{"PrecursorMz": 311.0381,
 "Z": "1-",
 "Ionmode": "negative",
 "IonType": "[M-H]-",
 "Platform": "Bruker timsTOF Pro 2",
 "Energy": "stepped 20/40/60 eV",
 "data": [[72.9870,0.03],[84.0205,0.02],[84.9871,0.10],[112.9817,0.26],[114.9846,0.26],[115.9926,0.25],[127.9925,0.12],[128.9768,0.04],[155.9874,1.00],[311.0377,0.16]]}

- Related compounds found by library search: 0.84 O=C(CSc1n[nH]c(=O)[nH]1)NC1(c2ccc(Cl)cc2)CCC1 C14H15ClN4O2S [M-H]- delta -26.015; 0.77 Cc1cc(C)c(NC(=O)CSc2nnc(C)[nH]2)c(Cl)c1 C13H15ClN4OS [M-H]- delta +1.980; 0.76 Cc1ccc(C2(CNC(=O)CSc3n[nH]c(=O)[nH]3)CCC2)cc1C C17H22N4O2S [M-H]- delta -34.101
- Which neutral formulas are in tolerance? C12H13ClN4O2S (+1.9 ppm), C7H8ClF3N8O (-2.5 ppm), C10H6F6N4O (+2.6 ppm), C11H15Cl2F5 (-5.5 ppm); 83 CHNOPSFCl formulas within 10 ppm
- Write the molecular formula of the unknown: C12H13ClN4O2S
- Suggested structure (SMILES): CN(Cc1ccc(Cl)cc1)C(=O)CSc1n[nH]c(=O)[nH]1
- Library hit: N-[(4-chlorophenyl)methyl]-N-methyl-2-[(5-oxo-4,5-dihydro-1H-1,2,4-triazol-3-yl)sulfanyl]acetamide
